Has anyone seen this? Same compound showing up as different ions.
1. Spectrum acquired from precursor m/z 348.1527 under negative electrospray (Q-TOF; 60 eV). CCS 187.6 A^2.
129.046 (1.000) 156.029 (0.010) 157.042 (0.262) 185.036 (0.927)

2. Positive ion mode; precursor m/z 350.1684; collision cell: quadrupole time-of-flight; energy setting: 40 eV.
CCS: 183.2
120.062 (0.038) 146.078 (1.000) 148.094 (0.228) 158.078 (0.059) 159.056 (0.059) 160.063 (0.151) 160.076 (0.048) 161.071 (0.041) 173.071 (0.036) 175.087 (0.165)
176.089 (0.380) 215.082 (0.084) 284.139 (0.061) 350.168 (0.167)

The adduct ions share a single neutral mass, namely 349.1600 from 348.1527 as [M-H]-; 349.1611 from 350.1684 as [M+H]+.
Which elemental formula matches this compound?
C18H21F2N3O2
Peak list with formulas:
from the [M+H]+ precursor, 176.089 C8H12F2NO+; 175.087 C10H11N2O+; 160.063 C9H8N2O+; 148.094 C7H12F2N+; 146.078 C7H10F2N+
Structural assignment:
COc1ccc(NC(=O)C2CCN(CC(F)F)CC2)c2cccnc12
